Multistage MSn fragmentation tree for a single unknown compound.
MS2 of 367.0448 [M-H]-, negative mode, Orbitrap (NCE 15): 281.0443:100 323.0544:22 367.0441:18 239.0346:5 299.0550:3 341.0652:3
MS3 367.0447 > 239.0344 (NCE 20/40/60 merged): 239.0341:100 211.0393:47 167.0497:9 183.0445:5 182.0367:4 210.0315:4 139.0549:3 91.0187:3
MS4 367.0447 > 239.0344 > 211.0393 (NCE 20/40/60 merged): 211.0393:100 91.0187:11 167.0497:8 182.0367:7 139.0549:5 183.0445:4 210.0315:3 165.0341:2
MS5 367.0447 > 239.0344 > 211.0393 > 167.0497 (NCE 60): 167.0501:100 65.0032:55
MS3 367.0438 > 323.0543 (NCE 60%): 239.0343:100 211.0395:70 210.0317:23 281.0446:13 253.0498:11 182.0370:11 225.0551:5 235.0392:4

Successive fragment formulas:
C19H11O8- -(C5H4O4)-> C14H7O4- -(CO)-> C13H7O3- -(CO2)-> C12H7O-
C19H11O8- -(CO2)-> C18H11O6-
1. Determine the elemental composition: C19H12O8
2. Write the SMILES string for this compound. CC(=O)Oc1cccc2c1C(=O)c1c(OC(C)=O)cc(C(=O)O)cc1C2=O
3. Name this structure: Diacerein
